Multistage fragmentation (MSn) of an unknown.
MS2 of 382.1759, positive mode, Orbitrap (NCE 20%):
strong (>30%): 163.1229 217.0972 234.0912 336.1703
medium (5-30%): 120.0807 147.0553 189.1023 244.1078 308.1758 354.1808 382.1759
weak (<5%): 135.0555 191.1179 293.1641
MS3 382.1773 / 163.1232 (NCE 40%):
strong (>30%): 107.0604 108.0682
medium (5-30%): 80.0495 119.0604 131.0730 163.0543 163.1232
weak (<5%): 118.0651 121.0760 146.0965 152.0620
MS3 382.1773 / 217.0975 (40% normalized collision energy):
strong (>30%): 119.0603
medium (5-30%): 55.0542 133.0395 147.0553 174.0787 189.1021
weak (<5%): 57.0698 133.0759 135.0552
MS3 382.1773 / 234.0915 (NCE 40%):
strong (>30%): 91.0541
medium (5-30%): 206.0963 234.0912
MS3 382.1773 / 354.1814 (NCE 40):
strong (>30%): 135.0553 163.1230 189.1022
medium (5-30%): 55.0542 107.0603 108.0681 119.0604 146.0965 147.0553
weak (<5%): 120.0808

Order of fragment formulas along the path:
C21H24N3O4+, minus C11H9NO4 gives C10H15N2+
C21H24N3O4+, minus C9H11NO2 gives C12H13N2O2+
C21H24N3O4+, minus CO gives C20H24N3O3+
{"adduct": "[M+H]+", "formula": "C21H23N3O4", "smiles": "c1ccc2c(c1)NC(=O)C(C(C)C)N2C(=O)NC(Cc1ccccc1)C(=O)O"}
